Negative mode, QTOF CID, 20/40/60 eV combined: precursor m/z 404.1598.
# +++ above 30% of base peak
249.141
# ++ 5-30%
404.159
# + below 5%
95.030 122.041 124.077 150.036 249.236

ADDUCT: [M-H]-
CANDIDATE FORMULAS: C21H22F3N3O2 (+1.6 ppm), C26H25ClFN (+2.8 ppm), C23H29ClFNS (-5.6 ppm); 117 CHNOPSFCl formulas within 10 ppm
FORMULA: C21H22F3N3O2
PRECURSOR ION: C21H21F3N3O2-
FRAGMENTS: 249.141 C14H18FN2O-; 150.036 C8H5FNO-
SMILES: O=C(CC1CCCN(C(=O)Nc2ccc(F)c(F)c2)C1)NCc1ccc(F)cc1
